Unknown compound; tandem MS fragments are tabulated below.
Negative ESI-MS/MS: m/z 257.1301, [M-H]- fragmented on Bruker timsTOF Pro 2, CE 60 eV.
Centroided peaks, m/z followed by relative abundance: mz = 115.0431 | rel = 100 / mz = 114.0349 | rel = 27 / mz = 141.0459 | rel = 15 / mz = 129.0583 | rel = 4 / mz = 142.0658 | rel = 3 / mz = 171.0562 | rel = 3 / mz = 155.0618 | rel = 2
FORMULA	C15H18N2O2
SMILES	CC1(C)COCCN1C(=O)c1cccc2[nH]ccc12
